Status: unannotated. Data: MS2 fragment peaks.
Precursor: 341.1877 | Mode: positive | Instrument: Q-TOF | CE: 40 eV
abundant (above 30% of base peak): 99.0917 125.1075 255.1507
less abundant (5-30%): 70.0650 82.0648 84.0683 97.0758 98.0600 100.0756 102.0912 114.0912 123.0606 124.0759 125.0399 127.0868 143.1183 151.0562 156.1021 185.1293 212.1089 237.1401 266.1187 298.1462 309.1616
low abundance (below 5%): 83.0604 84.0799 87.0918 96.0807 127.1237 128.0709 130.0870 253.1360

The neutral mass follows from [M+H]+ as 341.1877 - 1.0073 = 340.1804 Da.
Formula: C17H25FN2O4, +1.7 ppm, RDBE 6 (one of 40 candidates at 10 ppm).
Fragment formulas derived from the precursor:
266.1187 C14H17FNO3+, loss of C3H9NO
255.1507 C13H20FN2O2+, loss of C4H6O2
212.1089 C11H15FNO2+, loss of C6H11NO2
151.0562 C9H8FO+, loss of C8H18N2O3
125.1075 C7H13N2+, loss of C10H13FO4
124.0759 C7H10NO+, loss of C10H16FNO3
99.0917 C5H11N2+, loss of C12H15FO4
Give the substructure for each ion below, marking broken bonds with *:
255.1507 *N1CCN(CC(O)COc2ccc(F)cc2)CC1
151.0562 *CC(*)COc1ccc(F)cc1
99.0917 *CN1CCN(*)CC1
Taken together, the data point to COCCC(=O)N1CCN(CC(O)COc2ccc(F)cc2)CC1 (C17H25FN2O4).
